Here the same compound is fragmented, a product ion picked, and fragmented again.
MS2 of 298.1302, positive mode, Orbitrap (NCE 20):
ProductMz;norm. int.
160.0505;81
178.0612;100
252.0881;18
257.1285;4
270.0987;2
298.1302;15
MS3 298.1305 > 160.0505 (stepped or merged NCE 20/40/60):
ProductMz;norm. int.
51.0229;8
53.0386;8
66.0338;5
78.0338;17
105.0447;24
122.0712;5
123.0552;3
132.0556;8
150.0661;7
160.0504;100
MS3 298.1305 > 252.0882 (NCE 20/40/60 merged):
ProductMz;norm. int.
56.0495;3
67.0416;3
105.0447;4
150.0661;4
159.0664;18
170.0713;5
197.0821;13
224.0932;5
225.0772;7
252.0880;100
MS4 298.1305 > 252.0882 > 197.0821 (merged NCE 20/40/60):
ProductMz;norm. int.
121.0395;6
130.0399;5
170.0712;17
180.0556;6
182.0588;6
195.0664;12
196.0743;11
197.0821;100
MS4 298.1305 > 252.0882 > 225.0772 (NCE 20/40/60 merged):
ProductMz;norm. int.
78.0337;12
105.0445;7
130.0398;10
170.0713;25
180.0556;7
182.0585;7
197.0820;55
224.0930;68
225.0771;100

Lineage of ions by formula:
C15H16N5O2+ -(C7H10N2O)-> C8H6N3O+
C15H16N5O2+ -(C2H6O)-> C13H10N5O+ -(C2HNO)-> C11H9N4+
C15H16N5O2+ -(C2H6O)-> C13H10N5O+ -(CHN)-> C12H9N4O+
adduct	[M+H]+
formula	C15H15N5O2
smiles	CCOc1ncccc1NC(=O)c1cnn2ccc(C)nc12
